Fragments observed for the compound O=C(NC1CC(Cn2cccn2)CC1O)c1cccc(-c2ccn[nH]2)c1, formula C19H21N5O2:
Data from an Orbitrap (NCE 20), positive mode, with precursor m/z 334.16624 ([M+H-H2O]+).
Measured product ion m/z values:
mz <- c(69.04440, 79.05401, 147.09131, 171.05560, 188.08157, 334.16598)
intensity <- c(49, 14, 100, 13, 10, 70)
